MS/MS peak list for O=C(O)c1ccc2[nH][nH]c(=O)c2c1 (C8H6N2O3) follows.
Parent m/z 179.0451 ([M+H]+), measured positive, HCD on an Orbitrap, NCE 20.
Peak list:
**Intense (over 30%)** 179.045 [C8H7N2O3+]
**Moderate (5 to 30%)** 107.060 [C6H7N2+] / 151.050 [C7H7N2O2+]
**Faint (up to 5%)** 135.055 [C7H7N2O+]
